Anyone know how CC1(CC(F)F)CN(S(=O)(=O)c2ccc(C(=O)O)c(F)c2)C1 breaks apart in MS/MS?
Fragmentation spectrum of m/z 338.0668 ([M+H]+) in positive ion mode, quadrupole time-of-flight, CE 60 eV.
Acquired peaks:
mz,intensity
83.029,100
139.018,30
121.009,23
111.023,6
93.015,6
79.054,4
